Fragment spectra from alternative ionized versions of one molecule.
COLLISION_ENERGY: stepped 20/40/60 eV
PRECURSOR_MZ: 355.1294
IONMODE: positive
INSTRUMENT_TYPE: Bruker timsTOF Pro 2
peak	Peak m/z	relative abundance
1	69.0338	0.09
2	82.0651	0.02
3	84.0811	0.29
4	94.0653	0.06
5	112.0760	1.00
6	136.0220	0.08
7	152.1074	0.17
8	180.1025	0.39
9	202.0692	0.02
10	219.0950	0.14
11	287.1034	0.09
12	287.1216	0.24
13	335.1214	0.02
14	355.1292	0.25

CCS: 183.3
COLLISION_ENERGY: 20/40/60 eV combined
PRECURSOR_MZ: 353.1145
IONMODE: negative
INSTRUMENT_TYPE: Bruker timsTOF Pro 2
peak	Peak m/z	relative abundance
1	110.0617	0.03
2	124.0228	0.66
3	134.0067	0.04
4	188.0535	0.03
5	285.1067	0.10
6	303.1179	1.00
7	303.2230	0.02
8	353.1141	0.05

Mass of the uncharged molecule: 354.1221 from 355.1294 as [M+H]+, 354.1218 from 353.1145 as [M-H]-.
{"formula": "C17H20F2N2O2S", "fragments": "from the [M-H]- precursor, 303.1179 C16H19N2O2S-; 285.1067 C16H17N2OS-; 134.0067 C7H4NS-; 124.0228 C6H6NS-", "smiles": "O=C(Nc1ccccc1SC(F)F)C1CCN(C(=O)C2CC2)CC1"}
